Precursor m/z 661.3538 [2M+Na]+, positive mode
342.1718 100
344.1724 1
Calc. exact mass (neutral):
319.1817
Chemical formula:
C15H29NO4S
Instrument:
Bruker timsTOF Pro 2
Which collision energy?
20 eV
Collision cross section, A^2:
226.7
